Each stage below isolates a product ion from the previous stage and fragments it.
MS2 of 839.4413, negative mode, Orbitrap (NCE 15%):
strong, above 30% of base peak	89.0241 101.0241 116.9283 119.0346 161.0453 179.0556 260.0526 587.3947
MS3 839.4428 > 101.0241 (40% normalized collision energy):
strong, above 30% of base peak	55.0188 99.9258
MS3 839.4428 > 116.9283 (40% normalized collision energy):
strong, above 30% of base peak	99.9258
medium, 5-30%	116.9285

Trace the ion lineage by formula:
C43H67O16- -(C39H62O13)-> C4H5O3-
ADDUCT: [M+HCOO]-
FORMULA: C42H66O14
CLASS: Prenol lipids / Terpene glycosides
SMILES: CC1CCC2(C(=O)OC3OC(CO)C(O)C(O)C3O)CCC3(C(=O)O)C(=CCC4C5(C)CCC(OC6OC(C)C(O)C(O)C6O)C(C)(C)C5CCC43C)C2C1C
NAME: Quinovic acid 3-O-(6-deoxy-beta-D-glucopyranoside) 28-O-beta-D-glucopyranosyl ester
REPORTED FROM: Uncaria tomentosa, Tetraena coccinea, Sinoadina racemosa, Tetraena alba
